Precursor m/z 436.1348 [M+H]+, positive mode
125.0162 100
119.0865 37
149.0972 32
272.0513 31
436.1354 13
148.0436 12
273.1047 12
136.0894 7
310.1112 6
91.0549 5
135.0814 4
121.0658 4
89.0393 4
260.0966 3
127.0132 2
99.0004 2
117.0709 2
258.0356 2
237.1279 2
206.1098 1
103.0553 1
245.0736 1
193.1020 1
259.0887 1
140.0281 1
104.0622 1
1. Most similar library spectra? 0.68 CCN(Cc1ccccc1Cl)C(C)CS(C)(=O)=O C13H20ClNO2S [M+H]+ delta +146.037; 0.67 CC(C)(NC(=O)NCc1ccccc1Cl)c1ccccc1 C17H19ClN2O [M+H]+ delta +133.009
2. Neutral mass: 435.1271
3. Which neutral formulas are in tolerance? C22H26ClNO4S (+1.0 ppm), C12H26N3O12P (+4.9 ppm), C15H27ClFNO10 (-7.4 ppm), C16H23F6N3S2 (+8.7 ppm); 215 CHNOPSFCl formulas within 10 ppm
4. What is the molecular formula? C22H26ClNO4S
5. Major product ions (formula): 272.0513 C12H15ClNO2S+; 149.0972 C10H13O+; 148.0436 C5H10NO2S+; 125.0162 C7H6Cl+; 119.0865 C9H11+
6. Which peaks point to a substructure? 125.0162 = chlorobenzyl; 91.0549 = benzyl/tropylium
7. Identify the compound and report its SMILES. Cc1cc(C)c(OCC(=O)N(Cc2cccc(Cl)c2)C2CCS(=O)(=O)C2)c(C)c1
8. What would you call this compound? N-[(3-chlorophenyl)methyl]-N-(1,1-dioxo-1lambda6-thiolan-3-yl)-2-(2,4,6-trimethylphenoxy)acetamide
9. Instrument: Bruker timsTOF Pro 2
10. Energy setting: stepped 20/40/60 eV
11. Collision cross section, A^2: 207.5
